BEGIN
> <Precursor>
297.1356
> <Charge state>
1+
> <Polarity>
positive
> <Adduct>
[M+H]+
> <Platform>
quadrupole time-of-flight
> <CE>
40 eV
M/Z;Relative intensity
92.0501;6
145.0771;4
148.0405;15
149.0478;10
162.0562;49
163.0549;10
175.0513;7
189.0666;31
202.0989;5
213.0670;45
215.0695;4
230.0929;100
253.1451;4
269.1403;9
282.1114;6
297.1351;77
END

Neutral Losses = CH3 (a methyl radical) to 282.1114; CO (carbon monoxide) to 269.1403
Formula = C16H16N4O2
Name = 6-[(2-cyclopropyl-6-methylpyrimidin-4-yl)amino]-3-methyl-2,3-dihydro-1,3-benzoxazol-2-one
Smiles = Cc1cc(Nc2ccc3c(c2)oc(=O)n3C)nc(C2CC2)n1
